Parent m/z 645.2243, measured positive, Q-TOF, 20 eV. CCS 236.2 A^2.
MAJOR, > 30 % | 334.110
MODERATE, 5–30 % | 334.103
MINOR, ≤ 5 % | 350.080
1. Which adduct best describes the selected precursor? [2M+Na]+
2. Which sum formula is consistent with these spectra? C16H14FN5O
3. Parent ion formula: C32H28F2N10NaO2+
